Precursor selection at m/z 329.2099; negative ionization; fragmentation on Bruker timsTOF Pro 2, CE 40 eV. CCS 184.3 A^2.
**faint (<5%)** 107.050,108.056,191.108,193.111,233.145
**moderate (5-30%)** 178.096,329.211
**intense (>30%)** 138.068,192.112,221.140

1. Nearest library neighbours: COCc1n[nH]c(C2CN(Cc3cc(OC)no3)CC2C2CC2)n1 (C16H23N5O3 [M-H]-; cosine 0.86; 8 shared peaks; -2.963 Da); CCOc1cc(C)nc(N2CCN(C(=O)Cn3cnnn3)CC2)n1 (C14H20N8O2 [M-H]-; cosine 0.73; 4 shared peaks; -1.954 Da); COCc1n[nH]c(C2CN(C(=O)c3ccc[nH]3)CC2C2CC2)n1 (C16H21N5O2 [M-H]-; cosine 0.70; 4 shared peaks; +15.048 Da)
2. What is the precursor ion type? [M-H]-
3. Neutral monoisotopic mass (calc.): 330.2168
4. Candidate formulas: C17H26N6O (+1.1 ppm), C16H31ClN4O (-4.4 ppm), C12H26F4N6 (+5.1 ppm); 18 CHNOPSFCl formulas within 10 ppm
5. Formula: C17H26N6O
6. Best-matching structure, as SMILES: COCc1n[nH]c(C2CN(CCc3ccnn3C)CC2C2CC2)n1
